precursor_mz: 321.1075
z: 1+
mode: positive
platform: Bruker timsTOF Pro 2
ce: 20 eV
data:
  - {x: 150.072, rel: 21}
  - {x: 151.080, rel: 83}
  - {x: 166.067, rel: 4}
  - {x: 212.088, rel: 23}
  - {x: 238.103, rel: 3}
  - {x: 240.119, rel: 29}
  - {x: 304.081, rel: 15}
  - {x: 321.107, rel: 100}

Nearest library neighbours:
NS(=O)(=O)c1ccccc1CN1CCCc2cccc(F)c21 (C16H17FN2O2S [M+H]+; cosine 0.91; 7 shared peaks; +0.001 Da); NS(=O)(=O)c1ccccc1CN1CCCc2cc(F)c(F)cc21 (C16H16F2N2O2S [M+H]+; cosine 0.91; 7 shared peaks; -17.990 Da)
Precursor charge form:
[M+H]+
Formula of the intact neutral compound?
C16H17FN2O2S
Rings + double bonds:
9
Structure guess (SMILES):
NS(=O)(=O)c1ccccc1CN1CCCc2cc(F)ccc21
What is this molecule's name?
2-[(6-fluoro-1,2,3,4-tetrahydroquinolin-1-yl)methyl]benzene-1-sulfonamide
